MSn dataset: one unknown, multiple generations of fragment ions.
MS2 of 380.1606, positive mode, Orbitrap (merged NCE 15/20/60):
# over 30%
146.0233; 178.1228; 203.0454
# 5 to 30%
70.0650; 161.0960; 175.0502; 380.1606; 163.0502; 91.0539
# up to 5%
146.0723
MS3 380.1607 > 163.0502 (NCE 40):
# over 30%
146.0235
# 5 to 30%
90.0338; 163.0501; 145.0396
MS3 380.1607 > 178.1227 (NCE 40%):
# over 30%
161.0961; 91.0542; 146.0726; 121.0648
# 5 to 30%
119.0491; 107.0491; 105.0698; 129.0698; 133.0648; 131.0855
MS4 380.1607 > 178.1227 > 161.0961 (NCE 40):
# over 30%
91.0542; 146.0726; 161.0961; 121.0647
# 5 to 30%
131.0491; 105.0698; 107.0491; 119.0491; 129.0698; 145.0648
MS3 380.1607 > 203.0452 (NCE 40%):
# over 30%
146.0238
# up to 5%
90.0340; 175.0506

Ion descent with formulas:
C21H22N3O4+ -(C13H15NO2)-> C8H7N2O2+
C21H22N3O4+ -(C10H6N2O3)-> C11H16NO+ -(H3N)-> C11H13O+
C21H22N3O4+ -(C11H15NO)-> C10H7N2O3+
Ion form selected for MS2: [M+H]+. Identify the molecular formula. C21H21N3O4. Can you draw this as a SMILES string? COc1ccc(C2CCCN2C(=O)Cn2c(=O)[nH]c3ccccc3c2=O)cc1.
